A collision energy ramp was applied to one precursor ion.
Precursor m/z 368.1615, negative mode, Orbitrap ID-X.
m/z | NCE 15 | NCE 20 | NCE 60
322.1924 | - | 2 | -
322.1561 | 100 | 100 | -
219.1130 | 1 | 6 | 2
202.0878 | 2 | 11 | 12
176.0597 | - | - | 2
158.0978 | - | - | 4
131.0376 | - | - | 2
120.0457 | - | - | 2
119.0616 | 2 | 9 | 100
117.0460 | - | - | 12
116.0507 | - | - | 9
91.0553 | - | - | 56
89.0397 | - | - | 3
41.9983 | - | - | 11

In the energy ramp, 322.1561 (C19H20N3O2-) starts as the base peak and 119.0616 (C7H7N2-) ends as it.
The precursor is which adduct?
[M+HCOO]-
Which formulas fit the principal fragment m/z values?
322.1561 C19H20N3O2-, 202.0878 C12H12NO2-, 119.0616 C7H7N2-, 117.0460 C7H5N2-, 41.9983 CNO-
Chemical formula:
C19H21N3O2
Candidate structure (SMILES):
CC(C)C(NC(=O)c1ccccc1)C(=O)NN=Cc1ccccc1
